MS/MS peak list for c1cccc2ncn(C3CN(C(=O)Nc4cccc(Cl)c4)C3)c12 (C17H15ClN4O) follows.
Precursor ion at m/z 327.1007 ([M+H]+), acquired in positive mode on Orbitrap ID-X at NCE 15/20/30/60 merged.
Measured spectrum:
m/z;rel_int;label
327.100;1000;C17H16ClN4O+
174.102;35;C10H12N3+
145.076;38;C9H9N2+
119.060;251;C7H7N2+
56.049;313;C3H6N+
